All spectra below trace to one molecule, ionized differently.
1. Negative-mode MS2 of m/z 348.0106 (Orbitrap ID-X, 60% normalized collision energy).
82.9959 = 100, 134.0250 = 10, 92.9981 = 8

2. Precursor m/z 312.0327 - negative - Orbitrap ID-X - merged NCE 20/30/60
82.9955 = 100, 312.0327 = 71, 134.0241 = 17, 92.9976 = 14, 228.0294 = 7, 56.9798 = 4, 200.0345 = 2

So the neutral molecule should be 313.0412 from 348.0106 as [M+Cl]-; 313.0400 from 312.0327 as [M-H]-.
Candidate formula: C16H11NO4S. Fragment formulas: from the [M+Cl]- precursor, 134.0250 C7H4NO2-, 92.9981 C5HO2-, 82.9959 C4H3S-. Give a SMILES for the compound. O=C(Oc1cccc(NC(=O)c2cccs2)c1)c1ccco1.
